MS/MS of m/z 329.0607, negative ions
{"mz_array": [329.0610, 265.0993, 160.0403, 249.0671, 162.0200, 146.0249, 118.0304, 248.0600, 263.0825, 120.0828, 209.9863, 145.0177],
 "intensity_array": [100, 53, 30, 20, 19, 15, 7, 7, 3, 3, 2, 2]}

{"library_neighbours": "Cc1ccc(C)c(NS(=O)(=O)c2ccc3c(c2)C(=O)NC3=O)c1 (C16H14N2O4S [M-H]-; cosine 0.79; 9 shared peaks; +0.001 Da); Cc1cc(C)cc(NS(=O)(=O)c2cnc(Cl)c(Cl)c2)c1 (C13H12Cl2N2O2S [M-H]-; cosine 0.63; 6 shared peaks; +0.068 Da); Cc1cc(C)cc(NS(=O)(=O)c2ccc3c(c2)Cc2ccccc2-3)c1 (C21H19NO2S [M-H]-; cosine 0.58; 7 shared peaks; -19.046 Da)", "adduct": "[M-H]-", "neutral_mass": "330.0674", "formula": "C16H14N2O4S", "fragments": "146.0249 C8H4NO2-, 118.0304 C7H4NO-", "smiles": "CCc1ccccc1NS(=O)(=O)c1ccc2c(c1)C(=O)NC2=O", "name": "N-(2-ethylphenyl)-1,3-dioxo-2,3-dihydro-1H-isoindole-5-sulfonamide", "instrument": "Bruker timsTOF Pro 2", "collision_energy": "20/40/60 eV combined", "ccs": "173.2"}
